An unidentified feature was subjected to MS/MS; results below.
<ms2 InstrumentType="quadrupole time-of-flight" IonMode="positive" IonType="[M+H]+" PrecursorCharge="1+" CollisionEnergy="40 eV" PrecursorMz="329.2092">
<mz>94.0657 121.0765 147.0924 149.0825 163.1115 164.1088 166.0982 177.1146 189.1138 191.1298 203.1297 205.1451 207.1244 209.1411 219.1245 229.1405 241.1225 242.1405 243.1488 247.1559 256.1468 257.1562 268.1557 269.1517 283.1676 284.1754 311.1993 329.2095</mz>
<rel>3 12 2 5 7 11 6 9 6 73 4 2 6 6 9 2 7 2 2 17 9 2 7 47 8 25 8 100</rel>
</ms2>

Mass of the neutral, [M+H]+ basis: 329.2092 - 1.0073 = 328.2019 Da
Candidate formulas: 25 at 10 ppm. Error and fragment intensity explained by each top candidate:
C14H25FN6O2 -1.2 ppm, 69%
C17H24N6O +2.3 ppm, 99%
C15H29N4O2P -2.7 ppm, 84%
C13H29FN2O6 +2.9 ppm, 65%
C16H28N2O5 +6.4 ppm, 90%
The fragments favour C17H24N6O (+2.3 ppm; RDBE 9).
The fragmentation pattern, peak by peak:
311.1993 C17H23N6+, loss of water (H2O)
283.1676 C15H19N6+, loss of C2H6O
269.1517 C14H17N6+, loss of C3H8O
247.1559 C13H19N4O+, loss of C4H6N2
241.1225 C12H13N6+, loss of C5H12O
219.1245 C11H15N4O+, loss of C6H10N2
191.1298 C10H15N4+, loss of C7H10N2O
177.1146 C9H13N4+, loss of C8H12N2O
121.0765 C7H9N2+, loss of C10H16N4O
Output: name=2-methyl-2-(1-methyl-1H-pyrazol-4-yl)-4-[6-(pyrrolidin-1-yl)pyrimidin-4-yl]morpholine; formula=C17H24N6O; smiles=C1(C)(c2cnn(C)c2)CN(c2cc(N3CCCC3)ncn2)CCO1
